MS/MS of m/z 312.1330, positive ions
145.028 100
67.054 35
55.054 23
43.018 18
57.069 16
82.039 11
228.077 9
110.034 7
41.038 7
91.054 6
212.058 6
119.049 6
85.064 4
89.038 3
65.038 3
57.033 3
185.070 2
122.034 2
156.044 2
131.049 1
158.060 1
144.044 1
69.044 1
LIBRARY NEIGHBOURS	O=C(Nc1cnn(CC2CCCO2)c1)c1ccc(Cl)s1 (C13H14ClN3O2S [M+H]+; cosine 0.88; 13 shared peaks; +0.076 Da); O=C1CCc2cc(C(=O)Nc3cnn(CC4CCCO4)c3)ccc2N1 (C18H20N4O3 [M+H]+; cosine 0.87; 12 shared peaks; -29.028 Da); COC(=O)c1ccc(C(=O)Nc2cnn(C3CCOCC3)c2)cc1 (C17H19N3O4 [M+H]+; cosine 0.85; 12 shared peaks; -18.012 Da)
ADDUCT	[M+H]+
FORMULA	C17H17N3O3
FRAGMENTS	145.028 C9H5O2+; 67.054 C5H7+; 57.069 C4H9+; 55.054 C4H7+; 43.018 C2H3O+
GROUPS	amide, benzene ring, furan, pyrazole
SMILES	C1COCCC1n1cc(NC(=O)c2cc3ccccc3o2)cn1
INSTRUMENT	Orbitrap ID-X
COLLISION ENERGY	60% (normalized)
